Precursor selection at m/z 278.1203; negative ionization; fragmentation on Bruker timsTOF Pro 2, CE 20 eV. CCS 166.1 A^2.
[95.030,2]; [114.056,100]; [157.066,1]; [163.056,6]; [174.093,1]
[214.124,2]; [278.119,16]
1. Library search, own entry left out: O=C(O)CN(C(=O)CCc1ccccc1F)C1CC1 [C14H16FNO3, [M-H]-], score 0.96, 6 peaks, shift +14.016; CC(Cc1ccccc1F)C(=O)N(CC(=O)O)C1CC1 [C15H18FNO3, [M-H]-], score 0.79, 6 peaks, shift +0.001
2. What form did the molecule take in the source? [M-H]-
3. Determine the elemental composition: C15H18FNO3
4. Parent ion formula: C15H17FNO3-
5. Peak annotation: 163.056 C10H8FO-; 114.056 C5H8NO2-
6. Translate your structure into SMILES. CC(CC(=O)N(CC(=O)O)C1CC1)c1ccccc1F
